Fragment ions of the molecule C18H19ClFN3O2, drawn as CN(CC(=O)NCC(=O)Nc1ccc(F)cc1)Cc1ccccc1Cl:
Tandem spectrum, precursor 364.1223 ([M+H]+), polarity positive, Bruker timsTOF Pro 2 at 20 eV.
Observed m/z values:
M/Z	int %
125.0159	11
168.0582	100
225.0793	12
253.0739	7
364.1230	45
